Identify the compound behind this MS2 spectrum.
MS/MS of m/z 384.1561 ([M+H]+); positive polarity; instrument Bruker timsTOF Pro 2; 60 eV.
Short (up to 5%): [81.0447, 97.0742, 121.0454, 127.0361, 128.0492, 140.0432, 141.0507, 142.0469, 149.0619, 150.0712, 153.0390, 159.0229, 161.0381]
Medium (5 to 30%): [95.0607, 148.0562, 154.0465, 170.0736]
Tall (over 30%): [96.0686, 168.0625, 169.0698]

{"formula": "C18H23F2N3O2S", "smiles": "Fc1c(F)ccc2c1N(S(=O)(=O)c1c(C)nn(C(C)(C)C)c1C)CCC2", "name": "1-[(1-tert-butyl-3,5-dimethyl-1H-pyrazol-4-yl)sulfonyl]-7,8-difluoro-1,2,3,4-tetrahydroquinoline"}
